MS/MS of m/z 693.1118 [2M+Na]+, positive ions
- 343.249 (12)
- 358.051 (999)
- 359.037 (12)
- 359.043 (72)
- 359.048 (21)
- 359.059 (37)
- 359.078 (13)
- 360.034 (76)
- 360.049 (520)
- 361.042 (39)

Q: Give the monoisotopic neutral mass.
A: 335.0608
Q: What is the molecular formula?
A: C14H14ClN5OS
Q: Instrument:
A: Bruker timsTOF Pro 2
Q: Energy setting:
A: 40 eV
Q: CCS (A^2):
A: 235.6
